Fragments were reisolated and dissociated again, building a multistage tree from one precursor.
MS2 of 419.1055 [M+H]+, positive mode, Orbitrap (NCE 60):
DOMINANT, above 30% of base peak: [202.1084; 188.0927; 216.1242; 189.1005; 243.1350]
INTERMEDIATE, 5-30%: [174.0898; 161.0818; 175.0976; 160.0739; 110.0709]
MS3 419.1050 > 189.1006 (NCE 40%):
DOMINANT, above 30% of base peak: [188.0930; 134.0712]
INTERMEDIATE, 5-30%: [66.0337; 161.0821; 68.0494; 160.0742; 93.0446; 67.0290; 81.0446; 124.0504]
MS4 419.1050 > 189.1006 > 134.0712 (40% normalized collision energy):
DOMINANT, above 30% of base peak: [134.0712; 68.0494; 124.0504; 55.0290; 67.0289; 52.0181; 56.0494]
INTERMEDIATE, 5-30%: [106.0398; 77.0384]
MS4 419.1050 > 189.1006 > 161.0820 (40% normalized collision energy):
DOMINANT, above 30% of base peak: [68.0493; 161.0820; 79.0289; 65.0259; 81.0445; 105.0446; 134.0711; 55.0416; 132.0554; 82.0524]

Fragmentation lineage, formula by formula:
C18H20ClN6O2S+ -(C9H9ClNO2S)-> C9H11N5+ -(CH2N)-> C8H9N4+
formula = C18H19ClN6O2S
name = 1-(3-CHLOROBENZENESULFONYL)-4-{3-CYCLOPROPYL-[1,2,4]TRIAZOLO[4,3-B]PYRIDAZIN-7-YL}PIPERAZINE
smiles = O=S(=O)(c1cccc(Cl)c1)N1CCN(c2cnn3c(C4CC4)nnc3c2)CC1
